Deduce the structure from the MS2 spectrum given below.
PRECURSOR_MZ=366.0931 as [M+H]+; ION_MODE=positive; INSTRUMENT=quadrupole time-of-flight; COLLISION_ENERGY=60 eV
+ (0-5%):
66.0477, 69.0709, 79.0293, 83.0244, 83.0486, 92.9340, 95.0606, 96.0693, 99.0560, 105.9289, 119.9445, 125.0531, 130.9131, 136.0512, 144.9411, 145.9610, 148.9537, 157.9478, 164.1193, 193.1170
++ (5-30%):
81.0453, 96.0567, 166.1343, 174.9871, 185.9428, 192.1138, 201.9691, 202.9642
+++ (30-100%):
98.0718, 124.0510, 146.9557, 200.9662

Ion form [M+H]+; neutral M computed as 366.0931 - 1.0073 = 365.0858.
The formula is C15H20BrN5O (+1.9 ppm, RDBE 8).
With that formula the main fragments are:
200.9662 C6H6BrN2O+, loss of C9H15N3
192.1138 C10H14N3O+, loss of C5H7BrN2
174.9871 C5H8BrN2+, loss of C10H13N3O
166.1343 C9H16N3+, loss of C6H5BrN2O
146.9557 C3H4BrN2+, loss of C12H17N3O
124.0510 C5H6N3O+, loss of C10H15BrN2
98.0718 C4H8N3+, loss of C11H13BrN2O
Substructures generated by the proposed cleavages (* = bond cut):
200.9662 *C(=O)c1[nH]nc(CC)c1Br
192.1138 *C(=O)Nc1cc(C2CCCC2)nn1C
174.9871 *c1[nH]nc(CC)c1Br
166.1343 *Nc1cc(C2CCCC2)nn1C
Spectrum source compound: CCc1n[nH]c(C(=O)Nc2cc(C3CCCC3)nn2C)c1Br, C15H20BrN5O.
